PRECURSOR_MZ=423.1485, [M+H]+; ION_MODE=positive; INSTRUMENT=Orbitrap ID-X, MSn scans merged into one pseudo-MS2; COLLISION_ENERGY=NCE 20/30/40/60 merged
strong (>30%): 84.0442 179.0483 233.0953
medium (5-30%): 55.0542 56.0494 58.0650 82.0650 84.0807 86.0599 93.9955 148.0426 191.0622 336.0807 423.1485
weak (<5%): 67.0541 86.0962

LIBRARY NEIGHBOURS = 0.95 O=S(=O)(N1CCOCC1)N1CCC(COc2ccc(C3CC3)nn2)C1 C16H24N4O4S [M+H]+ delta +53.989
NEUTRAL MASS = 422.1424
FORMULA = C19H23FN4O4S
RDBE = 10
SMILES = O=S(=O)(N1CCOCC1)N1CCC(COc2ccc(-c3cccc(F)c3)nn2)C1
